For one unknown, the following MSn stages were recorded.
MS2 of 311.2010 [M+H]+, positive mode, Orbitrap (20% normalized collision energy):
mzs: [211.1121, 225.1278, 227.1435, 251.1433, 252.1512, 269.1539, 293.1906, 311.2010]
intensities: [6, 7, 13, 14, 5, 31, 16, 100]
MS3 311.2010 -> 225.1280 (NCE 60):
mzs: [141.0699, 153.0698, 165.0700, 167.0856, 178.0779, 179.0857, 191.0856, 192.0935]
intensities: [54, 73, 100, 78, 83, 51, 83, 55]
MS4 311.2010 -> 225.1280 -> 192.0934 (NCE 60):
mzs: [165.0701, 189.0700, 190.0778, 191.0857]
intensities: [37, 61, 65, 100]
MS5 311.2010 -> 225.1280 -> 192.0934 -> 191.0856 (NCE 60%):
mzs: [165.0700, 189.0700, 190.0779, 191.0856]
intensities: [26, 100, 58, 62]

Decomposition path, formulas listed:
C21H27O2+ -(C5H10O)-> C16H17O+ -(CH5O)-> C15H12+ -(H)-> C15H11+
1. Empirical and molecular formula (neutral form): C21H26O2
2. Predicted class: Lipids and lipid-like molecules > Steroids and steroid derivatives > Estrane steroids
3. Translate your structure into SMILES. C=CCC1(O)CCC2C3CCC4=CC(=O)CCC4=C3C=CC21C
4. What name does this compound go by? Altrenogest
